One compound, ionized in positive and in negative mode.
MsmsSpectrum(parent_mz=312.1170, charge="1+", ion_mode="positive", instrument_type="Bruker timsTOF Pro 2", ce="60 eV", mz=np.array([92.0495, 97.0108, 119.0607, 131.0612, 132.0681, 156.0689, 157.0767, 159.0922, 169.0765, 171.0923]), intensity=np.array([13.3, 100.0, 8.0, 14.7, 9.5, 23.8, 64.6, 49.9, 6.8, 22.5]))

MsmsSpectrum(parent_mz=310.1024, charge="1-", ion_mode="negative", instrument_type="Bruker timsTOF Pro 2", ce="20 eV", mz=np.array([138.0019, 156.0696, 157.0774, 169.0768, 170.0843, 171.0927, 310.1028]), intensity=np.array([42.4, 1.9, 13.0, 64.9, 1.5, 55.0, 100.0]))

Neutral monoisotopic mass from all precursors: 311.1097 from 312.1170 as [M+H]+; 311.1097 from 310.1024 as [M-H]-.
{"formula": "C17H17N3OS", "fragments": "from the [M-H]- precursor, 171.0927 C11H11N2-; 169.0768 C11H9N2-; 157.0774 C10H9N2-; 138.0019 C6H4NOS-", "smiles": "O=C(Cn1c(C2CC2)nc2ccccc21)NCc1ccsc1", "name": "2-(2-cyclopropyl-1H-1,3-benzodiazol-1-yl)-N-[(thiophen-3-yl)methyl]acetamide"}
